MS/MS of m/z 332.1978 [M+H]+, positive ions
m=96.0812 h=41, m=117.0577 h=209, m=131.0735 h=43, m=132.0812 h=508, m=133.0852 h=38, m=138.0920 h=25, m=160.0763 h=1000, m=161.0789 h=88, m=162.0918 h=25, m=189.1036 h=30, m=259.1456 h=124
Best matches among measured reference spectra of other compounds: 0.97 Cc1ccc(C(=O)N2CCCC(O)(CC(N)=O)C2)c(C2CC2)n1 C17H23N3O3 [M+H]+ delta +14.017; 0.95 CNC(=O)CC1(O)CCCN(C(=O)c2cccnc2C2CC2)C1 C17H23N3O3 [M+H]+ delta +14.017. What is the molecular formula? C18H25N3O3. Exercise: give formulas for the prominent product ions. 259.1456 C15H19N2O2+; 160.0763 C10H10NO+; 132.0812 C9H10N+; 131.0735 C9H9N+; 117.0577 C8H7N+; 96.0812 C6H10N+. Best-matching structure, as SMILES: CNC(=O)CC1(O)CCCN(C(=O)c2ccc(C)nc2C2CC2)C1. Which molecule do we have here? 2-[1-(2-cyclopropyl-6-methylpyridine-3-carbonyl)-3-hydroxypiperidin-3-yl]-N-methylacetamide. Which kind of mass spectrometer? Bruker timsTOF Pro 2. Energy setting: 40 eV. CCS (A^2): 177.9.
